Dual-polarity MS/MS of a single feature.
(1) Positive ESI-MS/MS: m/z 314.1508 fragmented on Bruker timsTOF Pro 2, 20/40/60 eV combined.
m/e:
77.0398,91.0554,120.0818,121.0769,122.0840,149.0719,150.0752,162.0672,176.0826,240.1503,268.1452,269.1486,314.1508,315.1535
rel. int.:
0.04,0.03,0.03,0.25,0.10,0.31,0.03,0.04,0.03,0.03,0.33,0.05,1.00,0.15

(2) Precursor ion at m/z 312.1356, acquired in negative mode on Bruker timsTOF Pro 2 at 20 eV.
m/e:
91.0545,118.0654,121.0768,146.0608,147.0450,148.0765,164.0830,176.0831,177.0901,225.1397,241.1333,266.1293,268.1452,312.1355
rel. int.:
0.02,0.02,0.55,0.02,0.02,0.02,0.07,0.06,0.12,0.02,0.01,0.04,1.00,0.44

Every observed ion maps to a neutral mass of 313.1435 from 314.1508 as [M+H]+, 313.1429 from 312.1356 as [M-H]-.
1. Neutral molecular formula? C17H19N3O3
2. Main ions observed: from the [M+H]+ precursor, 268.1452 C16H18N3O+, 162.0672 C8H8N3O+, 149.0719 C8H9N2O+, 121.0769 C7H9N2+, 77.0398 C6H5+
3. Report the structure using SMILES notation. CCc1nnc(C)cc1C(=O)NC(Cc1ccccc1)C(=O)O
